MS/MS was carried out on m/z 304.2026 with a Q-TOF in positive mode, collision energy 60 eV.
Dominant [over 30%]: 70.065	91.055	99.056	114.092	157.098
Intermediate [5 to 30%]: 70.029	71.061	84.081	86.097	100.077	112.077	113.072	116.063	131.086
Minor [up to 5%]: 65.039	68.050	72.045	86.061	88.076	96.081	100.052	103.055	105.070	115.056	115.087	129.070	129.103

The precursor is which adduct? [M+H]+
Neutral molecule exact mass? 303.1947
From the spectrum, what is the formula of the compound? C17H25N3O2
Proposed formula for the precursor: C17H26N3O2+
Peak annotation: 157.098 C7H13N2O2+, 114.092 C6H12NO+, 113.072 C5H9N2O+, 99.056 C4H7N2O+, 91.055 C7H7+, 84.081 C5H10N+, 70.065 C4H8N+, 70.029 C3H4NO+
Diagnostic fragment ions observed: 91.055 = benzyl/tropylium
Can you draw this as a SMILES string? CC1CN(C(=O)NCCN2CCOCC2)C1c1ccccc1
